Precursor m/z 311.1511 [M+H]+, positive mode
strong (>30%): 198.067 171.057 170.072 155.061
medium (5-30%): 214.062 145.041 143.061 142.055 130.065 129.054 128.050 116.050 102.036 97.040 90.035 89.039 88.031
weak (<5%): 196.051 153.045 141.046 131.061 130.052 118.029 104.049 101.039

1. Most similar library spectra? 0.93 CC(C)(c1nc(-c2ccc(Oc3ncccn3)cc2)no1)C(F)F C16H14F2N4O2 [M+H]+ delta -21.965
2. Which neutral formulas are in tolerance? C17H18N4O2 (+2.7 ppm), C13H26O6S (-3.8 ppm), C9H22N6O4S (+4.8 ppm), C12H19ClN8 (+5.5 ppm), C14H24F2O3S (+7.7 ppm); 32 CHNOPSFCl formulas within 10 ppm
3. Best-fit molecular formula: C17H18N4O2
4. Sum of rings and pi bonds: 11
5. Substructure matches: benzene ring, pyrimidine
6. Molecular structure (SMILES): CC(C)(C)Cc1nc(-c2ccc(Oc3ncccn3)cc2)no1
7. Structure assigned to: 2-{4-[5-(2,2-dimethylpropyl)-1,2,4-oxadiazol-3-yl]phenoxy}pyrimidine
8. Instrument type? Bruker timsTOF Pro 2
9. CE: 60 eV
10. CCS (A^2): 189.3
